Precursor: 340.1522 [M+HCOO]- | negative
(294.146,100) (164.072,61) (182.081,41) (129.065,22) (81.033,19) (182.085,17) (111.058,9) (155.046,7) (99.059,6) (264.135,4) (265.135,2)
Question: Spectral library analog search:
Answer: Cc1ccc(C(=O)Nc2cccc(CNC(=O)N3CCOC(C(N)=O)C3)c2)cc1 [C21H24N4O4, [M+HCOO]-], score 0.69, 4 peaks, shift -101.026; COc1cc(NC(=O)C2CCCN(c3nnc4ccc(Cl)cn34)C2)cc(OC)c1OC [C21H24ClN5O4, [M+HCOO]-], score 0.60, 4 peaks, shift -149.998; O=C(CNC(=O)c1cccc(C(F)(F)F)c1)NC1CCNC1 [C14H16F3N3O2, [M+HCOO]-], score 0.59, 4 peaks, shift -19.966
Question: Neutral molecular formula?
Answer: C14H21N3O4
Question: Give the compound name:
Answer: 4-[2-(3,5-diethyl-1,2-oxazol-4-yl)acetyl]morpholine-3-carboxamide
Question: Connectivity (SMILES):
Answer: CCc1noc(CC)c1CC(=O)N1CCOCC1C(N)=O
Question: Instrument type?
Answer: Bruker timsTOF Pro 2
Question: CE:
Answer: stepped 20/40/60 eV
Question: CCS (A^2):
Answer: 177.1
